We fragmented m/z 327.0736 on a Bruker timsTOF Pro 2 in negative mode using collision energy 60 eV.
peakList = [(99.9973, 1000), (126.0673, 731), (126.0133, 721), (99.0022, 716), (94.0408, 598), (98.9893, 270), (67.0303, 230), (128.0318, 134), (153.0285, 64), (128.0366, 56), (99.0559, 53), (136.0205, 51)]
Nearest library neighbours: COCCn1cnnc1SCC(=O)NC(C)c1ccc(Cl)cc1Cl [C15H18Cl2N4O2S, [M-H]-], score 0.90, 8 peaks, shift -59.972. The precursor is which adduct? [M-H]-. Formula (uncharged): C13H14F2N4O2S. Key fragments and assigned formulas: 126.0673 C5H8N3O-, 126.0133 C4H4N3S-, 99.9973 C2H2N3S-, 99.0022 C3H3N2S-, 94.0408 C4H4N3-. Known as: N-(2,5-difluorophenyl)-2-{[4-(2-methoxyethyl)-4H-1,2,4-triazol-3-yl]sulfanyl}acetamide. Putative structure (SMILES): COCCn1cnnc1SCC(=O)Nc1cc(F)ccc1F.
